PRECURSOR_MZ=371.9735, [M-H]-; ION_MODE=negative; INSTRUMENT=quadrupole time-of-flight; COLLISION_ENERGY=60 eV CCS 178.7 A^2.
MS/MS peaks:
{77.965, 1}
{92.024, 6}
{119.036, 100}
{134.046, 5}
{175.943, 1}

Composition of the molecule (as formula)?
C12H9Cl2N5O3S
Resolved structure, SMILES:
COc1ccc(S(=O)(=O)Nc2nc3ncccn3n2)c(Cl)c1Cl
